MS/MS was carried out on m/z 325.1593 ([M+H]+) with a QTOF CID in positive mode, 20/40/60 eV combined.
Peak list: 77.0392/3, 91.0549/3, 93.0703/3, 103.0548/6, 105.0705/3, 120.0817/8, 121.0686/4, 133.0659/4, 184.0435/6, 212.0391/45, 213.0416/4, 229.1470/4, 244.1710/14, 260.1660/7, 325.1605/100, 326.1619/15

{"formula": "C16H24N2O3S", "smiles": "Cc1cc(S(N)(=O)=O)cc(C(=O)N2CCCCCC2C)c1C"}
